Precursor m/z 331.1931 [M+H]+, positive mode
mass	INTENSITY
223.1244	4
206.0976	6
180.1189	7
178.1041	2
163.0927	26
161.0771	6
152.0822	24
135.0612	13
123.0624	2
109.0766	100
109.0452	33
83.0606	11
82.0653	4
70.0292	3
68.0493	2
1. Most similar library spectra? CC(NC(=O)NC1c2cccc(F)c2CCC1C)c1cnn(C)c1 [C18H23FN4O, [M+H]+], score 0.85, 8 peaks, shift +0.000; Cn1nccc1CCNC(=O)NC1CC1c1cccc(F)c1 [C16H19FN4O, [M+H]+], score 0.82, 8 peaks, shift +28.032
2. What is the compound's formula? C18H23FN4O
3. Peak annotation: 163.0927 C11H12F+; 152.0822 C7H10N3O+; 135.0612 C9H8F+; 109.0766 C6H9N2+; 109.0452 C7H6F+
4. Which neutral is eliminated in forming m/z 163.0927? C7H12N4O
5. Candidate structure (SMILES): C1CN(C(=O)NC(C)c2cnn(C)c2)CC1Cc1ccc(F)cc1
6. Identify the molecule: 3-[(4-fluorophenyl)methyl]-N-[1-(1-methyl-1H-pyrazol-4-yl)ethyl]pyrrolidine-1-carboxamide
7. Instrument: Bruker timsTOF Pro 2
8. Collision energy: 40 eV
9. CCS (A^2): 177.2
